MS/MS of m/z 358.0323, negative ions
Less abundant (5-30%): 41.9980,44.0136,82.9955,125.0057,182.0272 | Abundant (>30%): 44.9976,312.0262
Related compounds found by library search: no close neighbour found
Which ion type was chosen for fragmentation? [M+HCOO]-
Give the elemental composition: C14H13ClFNO2S
SMILES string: O=C(NCCC(O)c1cccs1)c1c(F)cccc1Cl
Which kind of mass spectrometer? Orbitrap ID-X
Collision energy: stepped or merged NCE 15/20/60
